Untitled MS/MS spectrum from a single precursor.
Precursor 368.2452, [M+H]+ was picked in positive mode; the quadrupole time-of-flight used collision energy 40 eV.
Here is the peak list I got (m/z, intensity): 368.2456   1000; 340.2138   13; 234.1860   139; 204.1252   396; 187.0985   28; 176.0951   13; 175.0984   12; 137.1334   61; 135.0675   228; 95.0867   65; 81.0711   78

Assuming [M+H]+, subtracting the adduct gives 368.2452 - 1.0073 = 367.2379 Da for the neutral.
formula_candidates=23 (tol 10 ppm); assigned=C21H29N5O; error=+1.9 ppm; rdbe=10
Subformula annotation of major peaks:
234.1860 C15H24NO+, loss of C6H6N4
204.1252 C10H14N5+, loss of C11H16O
135.0675 C6H7N4+, loss of C15H23NO
95.0867 C7H11+, loss of C14H19N5O
81.0711 C6H9+, loss of C15H21N5O
Spectrum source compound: O=C(C1CCCC2CCCCC21)N1CCC(Nc2ccc3nccn3n2)C1, C21H29N5O.
